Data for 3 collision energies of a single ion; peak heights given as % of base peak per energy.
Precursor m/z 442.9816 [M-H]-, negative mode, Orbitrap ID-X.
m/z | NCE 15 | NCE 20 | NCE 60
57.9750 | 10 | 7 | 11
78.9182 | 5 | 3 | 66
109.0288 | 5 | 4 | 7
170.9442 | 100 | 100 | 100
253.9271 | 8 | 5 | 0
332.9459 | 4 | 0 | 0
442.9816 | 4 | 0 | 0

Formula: C18H13BrN4O3S
Smiles: Brc1ccc(OCc2nnc3sc(C4COc5ccccc5O4)nn23)cc1
